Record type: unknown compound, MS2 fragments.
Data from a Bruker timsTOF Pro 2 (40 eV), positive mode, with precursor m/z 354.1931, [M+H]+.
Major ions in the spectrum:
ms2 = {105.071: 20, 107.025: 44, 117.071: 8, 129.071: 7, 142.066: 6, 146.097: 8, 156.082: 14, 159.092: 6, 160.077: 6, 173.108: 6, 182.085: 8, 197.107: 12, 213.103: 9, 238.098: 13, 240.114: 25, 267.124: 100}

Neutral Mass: 353.1852
Formula: C19H23N5O2
Rdbe: 11
Smiles: c1nc(NCC(c2cccc(C)c2)N2CCOCC2)c2c(C)noc2n1
Name: 3-methyl-N-[2-(3-methylphenyl)-2-(morpholin-4-yl)ethyl]-[1,2]oxazolo[5,4-d]pyrimidin-4-amine
